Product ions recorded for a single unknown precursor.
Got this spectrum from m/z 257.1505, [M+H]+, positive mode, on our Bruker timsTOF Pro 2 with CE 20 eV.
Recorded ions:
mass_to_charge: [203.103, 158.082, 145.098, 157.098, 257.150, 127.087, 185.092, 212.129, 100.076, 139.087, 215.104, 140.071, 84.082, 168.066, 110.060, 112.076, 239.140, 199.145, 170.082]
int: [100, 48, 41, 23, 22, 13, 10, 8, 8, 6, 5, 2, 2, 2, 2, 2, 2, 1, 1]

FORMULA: C12H20N2O4
SMILES: NC(=O)C1(O)CCCN(C(=O)COCC2CC2)C1
NAME: 1-[2-(cyclopropylmethoxy)acetyl]-3-hydroxypiperidine-3-carboxamide
